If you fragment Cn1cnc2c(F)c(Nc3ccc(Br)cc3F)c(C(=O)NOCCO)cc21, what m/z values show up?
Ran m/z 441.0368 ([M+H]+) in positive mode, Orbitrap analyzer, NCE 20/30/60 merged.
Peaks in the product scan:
1) 165.0698; 1.00
2) 150.0463; 0.40
3) 285.0712; 0.35
4) 187.9507; 0.23
5) 441.0375; 0.18
6) 379.0005; 0.14
7) 160.9398; 0.11
8) 180.0568; 0.10
